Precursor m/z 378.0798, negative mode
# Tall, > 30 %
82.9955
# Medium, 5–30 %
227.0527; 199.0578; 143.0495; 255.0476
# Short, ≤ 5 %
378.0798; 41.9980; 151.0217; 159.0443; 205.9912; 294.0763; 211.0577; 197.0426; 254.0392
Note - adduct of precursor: [M-H]-
Neutral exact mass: 379.0878
Candidate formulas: C9H17F4N7OS2 (-0.4 ppm), C21H17NO4S (-2.0 ppm), C11H13ClF3N9O (-3.4 ppm), C15H22ClNO6S (+3.8 ppm); 71 CHNOPSFCl formulas within 5 ppm
Based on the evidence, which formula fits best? C21H17NO4S
Do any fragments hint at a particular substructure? 41.9980 = cyanate
Functional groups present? lactam, ketone, benzene ring, furan, thiophene
Identify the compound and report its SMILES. Cc1ccc(C(O)=C2C(=O)C(=O)N(Cc3ccco3)C2c2cccs2)cc1
Instrument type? Orbitrap ID-X
Which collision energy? NCE 45%
